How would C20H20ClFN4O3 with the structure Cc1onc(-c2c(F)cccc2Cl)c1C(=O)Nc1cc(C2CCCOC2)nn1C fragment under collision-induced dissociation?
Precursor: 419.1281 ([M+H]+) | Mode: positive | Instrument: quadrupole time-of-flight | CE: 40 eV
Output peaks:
{419.1288(11) 347.0717(10) 238.0071(10) 212.0278(9) 208.1089(30) 195.9966(100) 190.0982(28) 136.0511(12)}
CCS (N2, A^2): 198.0
